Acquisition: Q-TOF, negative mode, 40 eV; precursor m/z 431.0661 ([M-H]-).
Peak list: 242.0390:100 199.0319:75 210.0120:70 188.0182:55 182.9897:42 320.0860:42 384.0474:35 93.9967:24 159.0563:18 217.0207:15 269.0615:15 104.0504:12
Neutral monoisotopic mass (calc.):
432.0722
Give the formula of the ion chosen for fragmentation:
C18H18ClF2N2O4S-
Which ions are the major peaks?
384.0474 C17H16ClFNO4S-; 320.0860 C17H16ClFNO2-; 242.0390 C11H10ClFNO2-; 188.0182 C7H7FNO2S-; 93.9967 CH4NO2S-
Interpret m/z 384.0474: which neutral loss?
CH2FN
Give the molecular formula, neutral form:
C18H19ClF2N2O4S
Unsaturation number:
9
Deduced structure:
C(=O)(c1ccc(F)c(S(=O)(=O)NC)c1)N(CCOC)Cc1ccc(F)cc1Cl
So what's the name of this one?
N-[(2-chloro-4-fluorophenyl)methyl]-4-fluoro-N-(2-methoxyethyl)-3-(methylsulfamoyl)benzamide
